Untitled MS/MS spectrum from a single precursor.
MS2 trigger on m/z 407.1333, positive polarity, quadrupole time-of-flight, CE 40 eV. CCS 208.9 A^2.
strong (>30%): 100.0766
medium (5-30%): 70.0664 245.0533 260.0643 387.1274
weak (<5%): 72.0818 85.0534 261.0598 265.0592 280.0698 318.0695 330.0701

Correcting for [M+H]+, the parent compound comes out at 407.1333 - 1.0073 = 406.1260 Da.
Taking C19H17F3N4O3 from the 182 candidates at 10 ppm (+1.8 ppm error, RDBE 12).
Fragment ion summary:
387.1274 C19H17F2N4O3+, loss of hydrogen fluoride (FH)
100.0766 C5H10NO+, loss of C14H8F3N3O2; methylene-morpholinium
72.0818 C4H10N+, loss of C15H8F3N3O3
70.0664 C4H8N+, loss of C15H10F3N3O3
Hit: 4-methyl-2-(3-{6-[2-(trifluoromethyl)phenoxy]pyridin-3-yl}-1,2,4-oxadiazol-5-yl)morpholine, C19H17F3N4O3, CN1CCOC(c2nc(-c3ccc(Oc4ccccc4C(F)(F)F)nc3)no2)C1
